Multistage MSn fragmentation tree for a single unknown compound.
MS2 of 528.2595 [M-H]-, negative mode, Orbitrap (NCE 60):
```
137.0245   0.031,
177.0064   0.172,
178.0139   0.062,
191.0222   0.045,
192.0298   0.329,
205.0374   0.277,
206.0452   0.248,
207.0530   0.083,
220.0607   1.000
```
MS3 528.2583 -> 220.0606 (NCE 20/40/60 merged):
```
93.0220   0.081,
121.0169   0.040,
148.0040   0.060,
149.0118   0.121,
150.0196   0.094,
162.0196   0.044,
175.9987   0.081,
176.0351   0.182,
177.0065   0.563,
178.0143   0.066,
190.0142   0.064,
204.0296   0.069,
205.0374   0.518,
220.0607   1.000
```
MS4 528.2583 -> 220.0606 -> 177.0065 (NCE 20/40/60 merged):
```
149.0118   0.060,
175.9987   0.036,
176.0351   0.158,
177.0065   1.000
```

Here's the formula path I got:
C29H38NO8- -(C18H28O4)-> C11H10NO4- -(C3H7)-> C8H3NO4-
Q: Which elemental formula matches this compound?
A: C29H39NO8
Q: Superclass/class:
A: Organic acids and derivatives > Carboxylic acids and derivatives > Amino acids, peptides, and analogues
Q: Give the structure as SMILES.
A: COc1cc2c(c(O)c1OCC=C(C)CCC=C(C)CCC=C(C)C)CN(C(CCC(=O)O)C(=O)O)C2=O
